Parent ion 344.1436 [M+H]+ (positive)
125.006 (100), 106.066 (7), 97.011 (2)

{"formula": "C18H21N3O2S", "fragments": "125.006 C6H5OS+; 106.066 C7H8N+", "groups": "amide; pyridine; piperazine; thiophene", "smiles": "CCc1cccnc1C(=O)N1CCN(C(=O)c2ccc(C)s2)CC1", "instrument": "Bruker timsTOF Pro 2", "collision_energy": "40 eV", "ccs": "177.6"}
